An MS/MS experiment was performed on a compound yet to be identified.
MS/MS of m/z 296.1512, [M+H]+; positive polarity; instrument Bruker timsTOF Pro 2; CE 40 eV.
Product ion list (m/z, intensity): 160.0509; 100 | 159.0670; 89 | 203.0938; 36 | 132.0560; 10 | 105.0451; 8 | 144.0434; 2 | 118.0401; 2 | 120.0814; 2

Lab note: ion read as [M+H]+, so M = 296.1512 - 1.0073 = 295.1439 Da.
Within 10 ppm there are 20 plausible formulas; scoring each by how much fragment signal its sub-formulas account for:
C13H18FN5O2 -1.8 ppm, 100%
C16H17N5O +2.1 ppm, 100%
C14H22N3O2P -3.5 ppm, 100%
C15H21NO5 +6.6 ppm, 96%
C13H21N5OS -9.3 ppm, 100%
Result: C16H17N5O (+2.1 ppm, RDBE 11). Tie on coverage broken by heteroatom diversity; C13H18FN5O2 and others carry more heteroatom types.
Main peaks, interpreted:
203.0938 C10H11N4O+, loss of C6H7N
160.0509 C8H6N3O+, loss of C8H12N2
159.0670 C8H7N4+, loss of C8H11NO
132.0560 C7H6N3+, loss of C9H12N2O
Putative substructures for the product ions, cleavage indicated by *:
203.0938 *CCNC(=O)c1c(C)nn2cccnc12
160.0509 *C(=O)c1c(C)nn2cccnc12
132.0560 *c1c(C)nn2cccnc12
Answer: C16H17N5O, Cc1nn2cccnc2c1C(=O)NCCNc1ccccc1
